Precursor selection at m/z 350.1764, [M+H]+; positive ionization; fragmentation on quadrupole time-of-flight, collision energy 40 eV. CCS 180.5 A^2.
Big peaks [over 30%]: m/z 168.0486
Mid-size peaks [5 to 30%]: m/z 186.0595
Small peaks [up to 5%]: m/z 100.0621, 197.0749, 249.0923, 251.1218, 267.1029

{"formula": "C15H23N7OS", "smiles": "CC(C)(C)c1nc(C(=O)N2CCC(Nc3nc(N)n[nH]3)CC2)cs1"}
